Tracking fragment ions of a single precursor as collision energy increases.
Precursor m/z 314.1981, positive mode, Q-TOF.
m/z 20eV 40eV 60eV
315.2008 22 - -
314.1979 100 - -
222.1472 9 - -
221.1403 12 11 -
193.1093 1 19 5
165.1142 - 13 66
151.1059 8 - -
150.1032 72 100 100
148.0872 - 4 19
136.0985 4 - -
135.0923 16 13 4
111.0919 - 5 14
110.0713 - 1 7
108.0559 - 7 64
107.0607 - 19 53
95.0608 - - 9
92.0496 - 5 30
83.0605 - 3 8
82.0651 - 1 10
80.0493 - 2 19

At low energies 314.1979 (C17H24N5O+) dominates the spectrum; 150.1032 (C8H12N3+) does so at high energies.
1. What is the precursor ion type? [M+H]+
2. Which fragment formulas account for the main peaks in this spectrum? 221.1403 C11H17N4O+; 193.1093 C9H13N4O+; 165.1142 C8H13N4+; 150.1032 C8H12N3+; 148.0872 C8H10N3+; 135.0923 C8H11N2+; 111.0919 C6H11N2+; 108.0559 C5H6N3+
3. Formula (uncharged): C17H23N5O
4. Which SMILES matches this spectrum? CCN(Cc1ccccn1)C1CCCN(c2cnn(C)c2)C1=O
